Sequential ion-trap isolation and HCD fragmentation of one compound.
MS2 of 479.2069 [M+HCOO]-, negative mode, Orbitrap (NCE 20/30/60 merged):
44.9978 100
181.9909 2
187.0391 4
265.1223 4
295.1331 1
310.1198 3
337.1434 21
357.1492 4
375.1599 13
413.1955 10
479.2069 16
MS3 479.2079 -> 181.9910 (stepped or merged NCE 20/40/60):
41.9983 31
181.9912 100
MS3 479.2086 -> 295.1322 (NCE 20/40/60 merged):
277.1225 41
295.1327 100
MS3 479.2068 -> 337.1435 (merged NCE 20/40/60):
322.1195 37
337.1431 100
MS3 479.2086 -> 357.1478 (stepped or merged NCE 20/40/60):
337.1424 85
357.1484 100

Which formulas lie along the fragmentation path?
C25H32FO8- -(C6H13FO5)-> C19H19O3-
C25H32FO8- -(C4H11FO4)-> C21H21O4-
State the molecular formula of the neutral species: C24H31FO6. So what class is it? Steroids and steroid derivatives / Hydroxysteroids. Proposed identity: Triamcinolone acetonide. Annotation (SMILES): CC1(C)OC2CC3C4CCC5=CC(=O)C=CC5(C)C4(F)C(O)CC3(C)C2(C(=O)CO)O1.
